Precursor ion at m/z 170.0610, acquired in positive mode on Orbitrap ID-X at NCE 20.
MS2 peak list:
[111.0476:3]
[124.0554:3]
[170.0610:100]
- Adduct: [M+H]+
- Candidate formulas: C8H8FNO2 (-1.1 ppm), C3H9ClFN5 (+4.0 ppm)
- What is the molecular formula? C8H8FNO2
- Formula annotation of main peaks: 111.0476 C6H6FN+
- 2D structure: O=C(O)CCc1cncc(F)c1
